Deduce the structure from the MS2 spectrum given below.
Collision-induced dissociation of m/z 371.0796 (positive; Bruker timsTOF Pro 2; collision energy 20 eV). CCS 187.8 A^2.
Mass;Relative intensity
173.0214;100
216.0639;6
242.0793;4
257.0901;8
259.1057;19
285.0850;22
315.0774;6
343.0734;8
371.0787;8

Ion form [M+H]+; neutral M computed as 371.0796 - 1.0073 = 370.0723.
Entry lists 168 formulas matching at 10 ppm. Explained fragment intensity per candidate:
C19H15ClN2O4 +0.8 ppm, 100%
C18H15N2O5P +1.3 ppm, 100%
C12H12ClF5N6 -2.4 ppm, 100%
C15H13F3N4O2S +3.2 ppm, 100%
Equally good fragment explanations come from C15H13F3N4O2S and C19H15ClN2O4. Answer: C15H13F3N4O2S, with +3.2 ppm error and RDBE 10.
Fragment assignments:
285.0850 C13H12F3N2O2+, loss of C2H2N2S
259.1057 C12H14F3N2O+, loss of C3N2OS
257.0901 C12H12F3N2O+, loss of C3H2N2OS
242.0793 C12H11F3NO+, loss of C3H3N3OS
216.0639 C10H9F3NO+, loss of C5H5N3OS
173.0214 C8H4F3O+, loss of C7H10N4OS
Observed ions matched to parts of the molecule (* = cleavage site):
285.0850 *C(=O)N1CCN(C(=O)c2ccc(C(F)(F)F)cc2)CC1
259.1057 *N1CCN(C(=O)c2ccc(C(F)(F)F)cc2)CC1
257.0901 *N1CCN(C(=O)c2ccc(C(F)(F)F)cc2)CC1
242.0793 *CCN(CC*)C(=O)c1ccc(C(F)(F)F)cc1
Assigned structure O=C(c1ccc(C(F)(F)F)cc1)N1CCN(C(=O)c2cnns2)CC1; molecular formula C15H13F3N4O2S.
Caveat: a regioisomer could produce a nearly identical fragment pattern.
